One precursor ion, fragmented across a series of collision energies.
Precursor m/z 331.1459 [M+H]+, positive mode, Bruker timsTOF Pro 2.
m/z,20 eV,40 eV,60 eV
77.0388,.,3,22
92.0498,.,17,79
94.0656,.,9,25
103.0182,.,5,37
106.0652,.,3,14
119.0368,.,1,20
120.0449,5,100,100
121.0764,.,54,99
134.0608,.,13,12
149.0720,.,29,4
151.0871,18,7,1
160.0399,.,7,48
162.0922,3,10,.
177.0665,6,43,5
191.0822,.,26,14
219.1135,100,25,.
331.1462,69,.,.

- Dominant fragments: 151.0871 C8H11N2O+; 121.0764 C7H9N2+; 120.0449 C7H6NO+; 119.0368 C7H5NO+; 106.0652 C7H8N+; 103.0182 C7H3O+; 94.0656 C6H8N+; 92.0498 C6H6N+
- Assigned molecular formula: C18H19FN2O3
- Annotated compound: 4-[4-(2-fluorophenoxy)butanamido]-N-methylbenzamide
- Annotation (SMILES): CNC(=O)c1ccc(NC(=O)CCCOc2ccccc2F)cc1
